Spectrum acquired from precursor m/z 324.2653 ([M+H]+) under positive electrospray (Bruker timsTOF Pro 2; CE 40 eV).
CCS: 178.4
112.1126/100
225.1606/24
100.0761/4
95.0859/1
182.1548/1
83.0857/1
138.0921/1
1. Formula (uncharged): C18H33N3O2
2. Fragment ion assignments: 225.1606 C12H21N2O2+, 112.1126 C7H14N+, 100.0761 C5H10NO+
3. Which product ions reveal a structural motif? 100.0761 = methylene-morpholinium
4. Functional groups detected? tertiary amine, urea, piperidine, morpholine
5. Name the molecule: N-cyclohexyl-4-[2-(morpholin-4-yl)ethyl]piperidine-1-carboxamide
6. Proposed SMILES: O=C(NC1CCCCC1)N1CCC(CCN2CCOCC2)CC1
